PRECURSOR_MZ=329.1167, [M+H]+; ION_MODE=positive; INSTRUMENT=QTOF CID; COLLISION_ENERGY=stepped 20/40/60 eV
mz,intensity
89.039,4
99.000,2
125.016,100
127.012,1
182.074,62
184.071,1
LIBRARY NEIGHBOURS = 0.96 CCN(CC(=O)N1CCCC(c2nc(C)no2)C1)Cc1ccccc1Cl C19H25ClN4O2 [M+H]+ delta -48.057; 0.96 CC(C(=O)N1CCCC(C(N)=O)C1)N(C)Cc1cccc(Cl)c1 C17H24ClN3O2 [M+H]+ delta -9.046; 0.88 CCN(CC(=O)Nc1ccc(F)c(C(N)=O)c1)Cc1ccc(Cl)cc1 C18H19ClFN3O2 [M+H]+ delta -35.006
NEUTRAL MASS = 328.1091
FORMULA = C17H17ClN4O
FRAGMENTS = 182.074 C10H13ClN+; 125.016 C7H6Cl+; 89.039 C7H5+
RDBE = 11
SMILES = c1cccc(-c2noc(CN(CC)Cc3cccc(Cl)c3)n2)n1
